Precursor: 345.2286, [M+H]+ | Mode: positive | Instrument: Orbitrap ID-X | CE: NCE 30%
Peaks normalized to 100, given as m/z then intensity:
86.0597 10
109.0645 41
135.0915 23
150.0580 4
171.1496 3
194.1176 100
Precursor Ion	C19H29N4O2+
Fragments	194.1176 C11H16NO2+, 135.0915 C8H11N2+, 109.0645 C7H9O+
Formula	C19H28N4O2
Smiles	Cn1nc(C2CC2)cc1CNC(=O)C1CCCCC1N1CCCC1=O
